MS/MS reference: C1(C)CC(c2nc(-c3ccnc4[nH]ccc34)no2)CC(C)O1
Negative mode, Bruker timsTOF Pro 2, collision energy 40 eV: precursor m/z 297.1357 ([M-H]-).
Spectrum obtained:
major [> 30 %]: 156.0433, 181.0977 [C9H13N2O2-] | moderate [5–30 %]: 157.0511 [C8H5N4-]
CCS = 182.1
